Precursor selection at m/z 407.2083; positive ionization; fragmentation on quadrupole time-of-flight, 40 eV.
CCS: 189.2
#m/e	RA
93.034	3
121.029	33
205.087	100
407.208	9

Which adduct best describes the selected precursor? [M+H]+. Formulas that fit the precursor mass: C23H26N4O3 (+1.3 ppm), C19H31FO8 (+1.8 ppm), C17H33F3O5S (+2.3 ppm), C14H31N8O2PS (-4.4 ppm); 98 CHNOPSFCl formulas within 10 ppm. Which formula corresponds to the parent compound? C23H26N4O3. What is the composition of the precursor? C23H27N4O3+. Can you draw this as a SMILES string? O=C(c1cccc(OCC2CCCO2)c1)N1CCCC(c2nnc3ccccn23)C1.
